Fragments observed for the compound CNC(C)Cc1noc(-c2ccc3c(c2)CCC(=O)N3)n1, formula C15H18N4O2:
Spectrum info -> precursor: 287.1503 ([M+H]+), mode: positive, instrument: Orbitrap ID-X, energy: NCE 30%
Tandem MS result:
strong (>30%): 174.0549 58.0651
medium (5-30%): 97.0759 287.1503 230.0925
weak (<5%): 114.1025 270.1238 115.0865
